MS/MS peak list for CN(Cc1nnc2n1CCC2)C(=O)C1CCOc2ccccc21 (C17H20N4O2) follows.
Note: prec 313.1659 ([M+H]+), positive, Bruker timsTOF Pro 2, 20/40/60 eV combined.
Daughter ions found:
s (over 30%): 153.115 [C7H13N4+], 110.072 [C5H8N3+], 313.166 [C17H21N4O2+]
m (5 to 30%): 133.066 [C9H9O+], 105.071 [C8H9+]
w (up to 5%): 103.055 [C8H7+], 82.041 [C3H4N3+], 77.040 [C6H5+], 79.055 [C6H7+], 122.072 [C6H8N3+]
CCS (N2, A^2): 171.7
